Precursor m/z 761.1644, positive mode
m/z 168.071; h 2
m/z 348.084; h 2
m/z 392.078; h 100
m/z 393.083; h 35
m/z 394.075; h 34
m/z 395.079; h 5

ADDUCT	[2M+Na]+
FORMULA	C19H16ClN3O3
INSTRUMENT	Bruker timsTOF Pro 2
COLLISION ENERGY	20/40/60 eV combined
CCS	240.2
